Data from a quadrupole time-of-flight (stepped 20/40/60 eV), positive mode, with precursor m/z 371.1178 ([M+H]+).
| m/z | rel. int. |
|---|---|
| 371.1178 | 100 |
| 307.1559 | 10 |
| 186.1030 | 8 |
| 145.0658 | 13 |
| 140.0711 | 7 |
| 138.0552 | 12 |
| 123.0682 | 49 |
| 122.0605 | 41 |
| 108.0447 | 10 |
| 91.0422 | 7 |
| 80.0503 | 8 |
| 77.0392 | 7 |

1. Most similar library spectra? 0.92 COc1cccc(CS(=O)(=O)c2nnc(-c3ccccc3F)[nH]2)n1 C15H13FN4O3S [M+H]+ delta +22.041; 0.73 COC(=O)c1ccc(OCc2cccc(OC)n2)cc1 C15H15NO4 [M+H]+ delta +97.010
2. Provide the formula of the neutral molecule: C18H18N4O3S
3. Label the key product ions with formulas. 186.1030 C11H12N3+, 122.0605 C7H8NO+, 108.0447 C6H6NO+, 91.0422 C6H5N+, 80.0503 C5H6N+, 77.0392 C6H5+
4. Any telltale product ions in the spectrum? 77.0392 = phenyl
5. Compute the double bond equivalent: 12
6. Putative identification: 2-({[3-(2,3-dihydro-1H-inden-5-yl)-1H-1,2,4-triazol-5-yl]sulfonyl}methyl)-6-methoxypyridine
7. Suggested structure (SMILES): COc1cccc(CS(=O)(=O)c2nc(-c3ccc4c(c3)CCC4)n[nH]2)n1
